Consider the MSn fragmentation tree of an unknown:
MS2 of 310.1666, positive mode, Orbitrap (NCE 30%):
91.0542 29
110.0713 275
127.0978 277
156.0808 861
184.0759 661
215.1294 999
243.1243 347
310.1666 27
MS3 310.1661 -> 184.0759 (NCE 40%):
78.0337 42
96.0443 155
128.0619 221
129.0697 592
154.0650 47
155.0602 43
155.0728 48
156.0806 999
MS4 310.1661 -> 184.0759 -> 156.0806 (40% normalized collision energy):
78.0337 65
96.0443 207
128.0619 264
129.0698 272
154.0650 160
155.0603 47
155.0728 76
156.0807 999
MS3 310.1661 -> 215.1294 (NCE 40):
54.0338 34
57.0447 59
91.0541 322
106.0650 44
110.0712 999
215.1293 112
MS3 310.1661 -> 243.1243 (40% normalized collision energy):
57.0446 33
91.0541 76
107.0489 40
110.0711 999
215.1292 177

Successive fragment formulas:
C17H20N5O+ -(C5H10N4)-> C12H10NO+ -(CO)-> C11H10N+
C17H20N5O+ -(C5H5NO)-> C12H15N4+
C17H20N5O+ -(C4H5N)-> C13H15N4O+
Give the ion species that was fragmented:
[M+H]+
Which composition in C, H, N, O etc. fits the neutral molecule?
C17H19N5O
Assigned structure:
c1(CCNC(=O)C(c2ccccc2)n2cccc2)ncn(C)n1
